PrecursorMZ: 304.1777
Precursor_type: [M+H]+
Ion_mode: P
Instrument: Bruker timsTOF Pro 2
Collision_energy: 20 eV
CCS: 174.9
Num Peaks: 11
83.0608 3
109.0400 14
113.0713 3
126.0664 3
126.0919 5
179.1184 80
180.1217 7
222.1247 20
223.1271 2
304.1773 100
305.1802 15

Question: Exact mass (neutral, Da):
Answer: 303.1695
Question: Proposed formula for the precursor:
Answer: C15H22N5O2+
Question: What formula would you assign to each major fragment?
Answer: 222.1247 C11H16N3O2+; 179.1184 C10H15N2O+; 109.0400 C5H5N2O+
Question: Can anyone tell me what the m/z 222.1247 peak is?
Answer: C11H16N3O2+
Question: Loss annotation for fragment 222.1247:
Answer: C4H6N2
Question: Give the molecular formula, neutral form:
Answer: C15H21N5O2
Question: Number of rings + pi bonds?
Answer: 8
Question: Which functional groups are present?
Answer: amide; pyrazole
Question: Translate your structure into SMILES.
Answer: CCc1nnc(CC2CCC(NC(=O)c3ccnn3C)C2)o1
